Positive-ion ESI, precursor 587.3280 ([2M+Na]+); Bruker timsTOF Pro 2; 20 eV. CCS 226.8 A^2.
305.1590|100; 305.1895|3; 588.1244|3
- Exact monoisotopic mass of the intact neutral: 282.1692
- Top-ranked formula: C13H22N4O3
- What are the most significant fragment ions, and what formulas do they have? 305.1590 C13H22N4NaO3+
